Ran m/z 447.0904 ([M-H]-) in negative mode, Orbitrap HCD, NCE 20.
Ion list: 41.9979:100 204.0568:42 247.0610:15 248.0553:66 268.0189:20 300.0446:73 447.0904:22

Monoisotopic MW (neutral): 448.0972
Formula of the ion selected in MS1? C20H20ClN4O4S-
What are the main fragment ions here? 300.0446 C14H10N3O3S-
State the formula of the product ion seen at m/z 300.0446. C14H10N3O3S-
Which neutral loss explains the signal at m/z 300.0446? C6H10ClNO
Formula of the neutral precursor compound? C20H21ClN4O4S
Anyone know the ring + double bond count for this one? 12
Substructures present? methoxy; sulfonamide; benzene ring; pyridine; aryl chloride
Output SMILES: COc1ccc(Cl)cc1S(=O)(=O)NC1(c2nc(-c3ccncc3)no2)CCCCC1
